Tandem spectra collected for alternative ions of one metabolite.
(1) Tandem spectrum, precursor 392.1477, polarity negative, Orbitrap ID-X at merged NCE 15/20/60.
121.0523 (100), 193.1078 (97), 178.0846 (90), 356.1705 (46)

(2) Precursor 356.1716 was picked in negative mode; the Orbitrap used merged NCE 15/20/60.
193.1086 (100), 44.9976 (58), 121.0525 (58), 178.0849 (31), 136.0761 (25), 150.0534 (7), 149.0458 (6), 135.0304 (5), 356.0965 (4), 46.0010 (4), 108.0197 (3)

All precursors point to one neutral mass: 357.1783 from 392.1477 as [M+Cl]-, 357.1789 from 356.1716 as [M-H]-.
1. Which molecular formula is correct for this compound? C18H23N5O3
2. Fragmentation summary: from the [M-H]- precursor, 193.1086 C9H13N4O-, 178.0849 C8H10N4O-, 150.0534 C6H6N4O-, 149.0458 C6H5N4O-, 136.0761 C8H10NO-
3. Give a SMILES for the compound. c1nc(OC)nc(N2CCCC2)c1NC(=O)Nc1ccc(OC)cc1C
